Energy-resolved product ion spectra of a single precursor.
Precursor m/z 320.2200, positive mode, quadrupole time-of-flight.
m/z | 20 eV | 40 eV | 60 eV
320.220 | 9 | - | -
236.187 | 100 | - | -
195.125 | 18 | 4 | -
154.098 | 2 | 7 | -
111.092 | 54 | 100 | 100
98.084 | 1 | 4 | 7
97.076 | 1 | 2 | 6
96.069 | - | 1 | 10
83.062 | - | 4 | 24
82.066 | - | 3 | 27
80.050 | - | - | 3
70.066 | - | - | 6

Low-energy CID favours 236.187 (C12H22N5+), whereas high-energy CID favours 111.092 (C6H11N2+).
- Which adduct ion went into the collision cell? [M+H]+
- Label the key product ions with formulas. 236.187 C12H22N5+; 195.125 C9H15N4O+; 111.092 C6H11N2+; 83.062 C4H7N2+; 82.066 C5H8N+
- Deduce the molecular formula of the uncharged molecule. C15H25N7O
- Assigned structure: n1cnn(CC(C)C)c1CN1CCN(C)C(c2nc(C)no2)C1
- What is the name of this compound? 1-methyl-2-(3-methyl-1,2,4-oxadiazol-5-yl)-4-{[1-(2-methylpropyl)-1H-1,2,4-triazol-5-yl]methyl}piperazine
